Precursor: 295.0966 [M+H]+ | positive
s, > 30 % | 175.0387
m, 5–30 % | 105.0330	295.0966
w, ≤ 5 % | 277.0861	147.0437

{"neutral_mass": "294.0892", "formula": "C18H14O4", "fragments": "175.0387 C10H7O3+; 105.0330 C7H5O+", "smiles": "COc1c(C(=O)CC(=O)c2ccccc2)ccc2occc12", "name": "Pongamol", "instrument": "Orbitrap ID-X", "collision_energy": "NCE 20"}
